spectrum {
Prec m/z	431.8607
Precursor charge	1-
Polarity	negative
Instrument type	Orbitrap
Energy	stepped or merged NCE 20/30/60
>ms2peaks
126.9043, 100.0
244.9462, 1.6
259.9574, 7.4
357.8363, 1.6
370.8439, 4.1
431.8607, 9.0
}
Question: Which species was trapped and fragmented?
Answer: [M-H]-
Question: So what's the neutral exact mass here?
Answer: 432.8672
Question: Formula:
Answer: C9H9I2NO3
Question: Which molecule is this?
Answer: 3,5-Diiodo-L-tyrosine
Question: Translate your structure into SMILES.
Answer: c1(O)c(I)cc(CC(N)C(=O)O)cc1I
Question: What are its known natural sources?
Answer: Homo sapiens
